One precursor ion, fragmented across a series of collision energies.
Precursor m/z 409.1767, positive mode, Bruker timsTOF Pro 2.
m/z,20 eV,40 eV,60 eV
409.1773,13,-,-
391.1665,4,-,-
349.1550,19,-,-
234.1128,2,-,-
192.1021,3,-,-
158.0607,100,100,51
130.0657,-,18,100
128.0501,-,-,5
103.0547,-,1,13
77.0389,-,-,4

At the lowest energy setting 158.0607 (C10H8NO+) is the base peak; at the highest, 130.0657 (C9H8N+) is.
{"adduct": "[M+H]+", "fragments": "349.1550 C21H21N2O3+; 158.0607 C10H8NO+; 130.0657 C9H8N+; 103.0547 C8H7+", "formula": "C23H24N2O5", "smiles": "N1(C(=O)c2cccc3c2ccn3C)CCc2cc(OC)c(OC)cc2C1CC(=O)O", "name": "2-[6,7-dimethoxy-2-(1-methyl-1H-indole-4-carbonyl)-1,2,3,4-tetrahydroisoquinolin-1-yl]acetic acid"}
